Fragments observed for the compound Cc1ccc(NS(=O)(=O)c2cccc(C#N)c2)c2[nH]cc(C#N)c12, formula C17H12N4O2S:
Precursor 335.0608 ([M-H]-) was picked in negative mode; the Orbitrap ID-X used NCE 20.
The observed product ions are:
Big peaks [over 30%]: 165.9968 / 271.0982 / 335.0595
Mid-size peaks [5 to 30%]: 168.0567
Small peaks [up to 5%]: 102.0352
